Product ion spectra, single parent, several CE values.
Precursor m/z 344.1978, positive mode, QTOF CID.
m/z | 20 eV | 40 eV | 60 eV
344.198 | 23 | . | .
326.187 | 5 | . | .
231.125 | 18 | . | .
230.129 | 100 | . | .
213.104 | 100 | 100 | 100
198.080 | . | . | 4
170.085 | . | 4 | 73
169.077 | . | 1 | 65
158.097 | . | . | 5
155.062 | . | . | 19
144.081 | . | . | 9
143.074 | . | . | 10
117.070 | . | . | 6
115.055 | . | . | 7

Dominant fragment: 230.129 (C13H16N3O+) at low energy, 213.104 (C13H13N2O+) at high energy.
1. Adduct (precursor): [M+H]+
2. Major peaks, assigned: 230.129 C13H16N3O+; 213.104 C13H13N2O+; 170.085 C11H10N2+; 169.077 C11H9N2+
3. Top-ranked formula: C19H25N3O3
4. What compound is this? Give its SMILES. Cc1cc(C)cc(-n2nc(C(=O)NC3(CO)CCOCC3)cc2C)c1
5. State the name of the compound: 1-(3,5-dimethylphenyl)-N-[4-(hydroxymethyl)oxan-4-yl]-5-methyl-1H-pyrazole-3-carboxamide
